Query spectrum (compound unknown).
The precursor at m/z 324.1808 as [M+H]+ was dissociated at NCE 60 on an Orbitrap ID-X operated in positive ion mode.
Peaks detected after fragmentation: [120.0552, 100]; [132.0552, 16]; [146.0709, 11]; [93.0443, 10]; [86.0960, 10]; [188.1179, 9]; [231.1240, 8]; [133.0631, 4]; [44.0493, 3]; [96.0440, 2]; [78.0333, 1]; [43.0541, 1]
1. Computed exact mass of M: 323.1746
2. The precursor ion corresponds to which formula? C18H22N5O+
3. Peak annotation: 188.1179 C11H14N3+, 146.0709 C8H8N3+, 132.0552 C7H6N3+, 120.0552 C6H6N3+, 86.0960 C5H12N+
4. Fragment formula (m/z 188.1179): C11H14N3+
5. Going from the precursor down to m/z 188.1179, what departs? C7H8N2O
6. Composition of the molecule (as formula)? C18H21N5O
7. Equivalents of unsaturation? 11
8. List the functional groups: urea; benzene ring; pyridine
9. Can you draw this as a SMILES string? CC(C)CC(NC(=O)Nc1ccccc1)c1nnc2ccccn12
